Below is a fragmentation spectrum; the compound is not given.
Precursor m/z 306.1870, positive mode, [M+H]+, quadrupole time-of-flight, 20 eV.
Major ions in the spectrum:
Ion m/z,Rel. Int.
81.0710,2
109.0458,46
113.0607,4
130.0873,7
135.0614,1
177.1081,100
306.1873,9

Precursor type [M+H]+; M(neutral) = 306.1870 - 1.0073 = 305.1797 Da.
Of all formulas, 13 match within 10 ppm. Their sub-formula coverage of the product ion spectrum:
C18H24FNO2 +2.0 ppm, 100%
C11H21F2N7O +7.1 ppm, 99%
C13H27N3O3S +7.9 ppm, 70%
C13H22F3N5 -9.9 ppm, 30%
Both C18H24FNO2 and C11H21F2N7O annotate the same product ions, yet the formula is C18H24FNO2 (+2.0 ppm, RDBE 7).
Annotated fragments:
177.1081 C12H14F+, loss of C6H11NO2
130.0873 C6H12NO2+, loss of C12H13F
113.0607 C6H9O2+, loss of C12H16FN
109.0458 C7H6F+, loss of C11H19NO2; fluorobenzyl
Substructures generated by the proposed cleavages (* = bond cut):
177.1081 *C(c1ccc(F)cc1)C1CCCC1
130.0873 *NC(=O)C1CCOCC1
113.0607 *C(=O)C1CCOCC1
109.0458 *C(*)c1ccc(F)cc1
Solution: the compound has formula C18H24FNO2 and SMILES O=C(NC(c1ccc(F)cc1)C1CCCC1)C1CCOCC1.
